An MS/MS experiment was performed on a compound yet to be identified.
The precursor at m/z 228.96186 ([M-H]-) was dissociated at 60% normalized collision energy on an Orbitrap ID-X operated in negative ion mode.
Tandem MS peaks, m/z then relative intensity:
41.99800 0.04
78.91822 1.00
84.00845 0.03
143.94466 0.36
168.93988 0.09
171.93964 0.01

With [M-H]- as the ion type, we get M = 228.96186 + 1.0073 = 229.9691.
The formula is C7H7BrN2O2 (+0.2 ppm, RDBE 5).
Here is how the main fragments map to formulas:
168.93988 C5H2BrN2-, loss of C2H4O2
84.00845 C3H2NO2-, loss of C4H4BrN
78.91822 Br-, loss of C7H6N2O2; bromide
41.99800 CNO-, loss of C6H6BrNO; cyanate
The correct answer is Mukanadin C, C7H7BrN2O2, SMILES O=C1NCC(O)n2cc(Br)cc21.
Assigned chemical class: Organic acids and derivatives > Carboxylic acids and derivatives
State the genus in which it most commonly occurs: Agelas
